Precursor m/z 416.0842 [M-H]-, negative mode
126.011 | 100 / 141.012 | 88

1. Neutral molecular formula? C20H20ClN3O3S
2. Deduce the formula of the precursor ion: C20H19ClN3O3S-
3. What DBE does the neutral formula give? 12
4. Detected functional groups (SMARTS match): imide; methoxy; benzene ring; aryl chloride
5. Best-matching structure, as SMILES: c1(N2C(=O)CC(N(Cc3ccc(OC)cc3)C(=S)NC)C2=O)ccc(Cl)cc1
6. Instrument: Orbitrap ID-X
7. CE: 60% (normalized)
